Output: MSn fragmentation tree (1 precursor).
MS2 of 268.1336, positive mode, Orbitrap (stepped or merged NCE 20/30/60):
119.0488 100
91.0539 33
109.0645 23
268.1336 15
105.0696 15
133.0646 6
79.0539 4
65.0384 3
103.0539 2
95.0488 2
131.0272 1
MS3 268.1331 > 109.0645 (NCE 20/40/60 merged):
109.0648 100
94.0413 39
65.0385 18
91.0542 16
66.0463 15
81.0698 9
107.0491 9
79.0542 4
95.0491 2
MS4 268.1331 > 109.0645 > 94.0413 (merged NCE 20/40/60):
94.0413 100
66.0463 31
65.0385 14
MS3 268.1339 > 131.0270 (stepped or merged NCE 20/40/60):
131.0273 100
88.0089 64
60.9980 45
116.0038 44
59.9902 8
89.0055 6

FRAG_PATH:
C17H18NO2+ -(C10H9NO)-> C7H9O+ -(CH3)-> C6H6O+
{"adduct": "[M+H]+", "formula": "C17H17NO2", "smiles": "Cc1cccc(C(=O)NC2COc3ccccc3C2)c1"}
